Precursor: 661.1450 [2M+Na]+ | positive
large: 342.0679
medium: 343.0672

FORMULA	C15H14FN3O2S
SMILES	NC(=O)C1CCN(C(=O)c2cnc(-c3ccccc3F)s2)C1
INSTRUMENT	Bruker timsTOF Pro 2
COLLISION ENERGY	40 eV
CCS	234.8
